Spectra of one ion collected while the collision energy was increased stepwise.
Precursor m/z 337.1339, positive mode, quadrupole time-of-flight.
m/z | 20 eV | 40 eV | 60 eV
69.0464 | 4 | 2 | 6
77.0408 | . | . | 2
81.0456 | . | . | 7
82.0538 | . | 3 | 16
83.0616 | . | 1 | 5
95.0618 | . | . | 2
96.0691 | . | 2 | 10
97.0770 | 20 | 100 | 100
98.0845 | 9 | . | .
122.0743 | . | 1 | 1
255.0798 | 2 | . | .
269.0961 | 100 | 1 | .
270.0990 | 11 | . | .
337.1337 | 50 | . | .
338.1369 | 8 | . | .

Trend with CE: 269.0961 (C12H17N2O3S+) dominant early, 97.0770 (C5H9N2+) dominant late.
- What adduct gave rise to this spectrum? [M+H]+
- Fragment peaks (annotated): 269.0961 C12H17N2O3S+; 97.0770 C5H9N2+; 96.0691 C5H8N2+; 82.0538 C4H6N2+
- Elemental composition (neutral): C15H20N4O3S
- Identify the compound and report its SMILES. COc1ccccc1S(=O)(=O)N1CCN(C)C(c2ncc[nH]2)C1
